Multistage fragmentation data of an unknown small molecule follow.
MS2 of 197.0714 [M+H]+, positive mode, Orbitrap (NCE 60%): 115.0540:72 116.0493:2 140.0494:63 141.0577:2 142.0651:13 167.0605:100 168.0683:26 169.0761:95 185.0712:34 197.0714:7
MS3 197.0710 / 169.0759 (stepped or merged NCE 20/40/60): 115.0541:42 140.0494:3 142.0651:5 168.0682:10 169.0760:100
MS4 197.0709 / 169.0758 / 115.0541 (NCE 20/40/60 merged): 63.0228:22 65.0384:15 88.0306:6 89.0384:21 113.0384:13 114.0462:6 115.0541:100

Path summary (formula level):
C12H9N2O+, minus CO gives C11H9N2+, minus C2H2N2 gives C9H7+
Q: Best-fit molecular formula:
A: C12H8N2O
Q: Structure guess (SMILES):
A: O=Cc1nccc2c1[nH]c1ccccc12
Q: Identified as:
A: 9H-pyrido[3,4-b]indole-1-carbaldehyde
